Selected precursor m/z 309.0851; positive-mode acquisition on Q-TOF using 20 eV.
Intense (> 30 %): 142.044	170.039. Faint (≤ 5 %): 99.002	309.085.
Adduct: [M+H]+
Formula: C13H16N4OS2
Groups: amide; thioether; benzene ring
Smiles: CSc1ccccc1NC(=O)CN(C)c1nnc(C)s1
Name: 2-[methyl(5-methyl-1,3,4-thiadiazol-2-yl)amino]-N-[2-(methylsulfanyl)phenyl]acetamide
